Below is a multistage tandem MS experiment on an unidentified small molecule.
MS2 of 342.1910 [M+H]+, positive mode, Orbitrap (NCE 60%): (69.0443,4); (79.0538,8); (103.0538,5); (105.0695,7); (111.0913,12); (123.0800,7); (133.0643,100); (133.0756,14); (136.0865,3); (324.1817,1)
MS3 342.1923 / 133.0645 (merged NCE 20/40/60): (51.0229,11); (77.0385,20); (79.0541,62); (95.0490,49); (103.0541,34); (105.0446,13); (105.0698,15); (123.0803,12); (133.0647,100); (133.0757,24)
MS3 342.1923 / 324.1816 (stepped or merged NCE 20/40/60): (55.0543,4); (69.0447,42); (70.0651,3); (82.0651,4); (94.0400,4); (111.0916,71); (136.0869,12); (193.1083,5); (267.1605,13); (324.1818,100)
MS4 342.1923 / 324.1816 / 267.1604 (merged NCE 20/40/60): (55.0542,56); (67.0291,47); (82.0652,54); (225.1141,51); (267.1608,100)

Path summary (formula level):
C18H24N5O2+, minus C9H15N5O gives C9H9O+
C18H24N5O2+, minus H2O gives C18H22N5O+
Q: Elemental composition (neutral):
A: C18H23N5O2
Q: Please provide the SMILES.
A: CCc1ccc(C(=O)NCc2nc(OC)nc(N3CCCC3)n2)cc1
